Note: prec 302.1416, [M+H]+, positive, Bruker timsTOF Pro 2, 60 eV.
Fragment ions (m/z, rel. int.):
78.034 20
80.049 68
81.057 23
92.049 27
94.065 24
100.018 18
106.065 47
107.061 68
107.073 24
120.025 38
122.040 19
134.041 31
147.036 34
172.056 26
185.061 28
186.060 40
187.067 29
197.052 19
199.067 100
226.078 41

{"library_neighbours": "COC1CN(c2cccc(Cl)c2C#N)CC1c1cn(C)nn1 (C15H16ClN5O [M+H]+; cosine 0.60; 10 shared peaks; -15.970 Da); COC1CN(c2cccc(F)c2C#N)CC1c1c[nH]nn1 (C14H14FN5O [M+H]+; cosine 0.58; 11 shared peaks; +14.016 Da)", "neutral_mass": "301.1339", "candidate_formulas": "C15H16FN5O (+1.4 ppm), C8H24N5O3PS (+1.9 ppm), C15H24FNS2 (+3.0 ppm); 30 CHNOPSFCl formulas within 10 ppm", "formula": "C15H16FN5O", "smiles": "COC1CN(c2ccc(F)cc2C#N)CC1c1cn(C)nn1"}
